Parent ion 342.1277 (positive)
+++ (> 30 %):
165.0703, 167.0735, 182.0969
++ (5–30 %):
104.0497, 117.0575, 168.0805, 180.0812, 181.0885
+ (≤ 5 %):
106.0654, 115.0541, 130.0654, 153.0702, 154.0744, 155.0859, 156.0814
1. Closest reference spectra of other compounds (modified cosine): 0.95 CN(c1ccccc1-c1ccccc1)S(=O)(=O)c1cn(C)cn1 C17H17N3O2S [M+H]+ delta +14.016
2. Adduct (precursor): [M+H]+
3. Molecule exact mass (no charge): 341.1198
4. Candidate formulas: C18H19N3O2S (+1.8 ppm), C13H14F3N7O (-2.3 ppm), C10H20F5N3O2S (+2.3 ppm), C14H19N3O7 (-5.5 ppm); 64 CHNOPSFCl formulas within 10 ppm
5. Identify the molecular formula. C18H19N3O2S
6. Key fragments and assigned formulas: 182.0969 C13H12N+; 180.0812 C13H10N+; 168.0805 C12H10N+; 167.0735 C12H9N+; 165.0703 C13H9+
7. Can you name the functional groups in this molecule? aniline nitrogen; sulfonamide; benzene ring; imidazole
8. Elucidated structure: c1ccc(-c2ccccc2)c(N(C)S(=O)(=O)c2cn(C)c(C)n2)c1
9. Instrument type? Bruker timsTOF Pro 2
10. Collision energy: 60 eV
11. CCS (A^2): 173.5
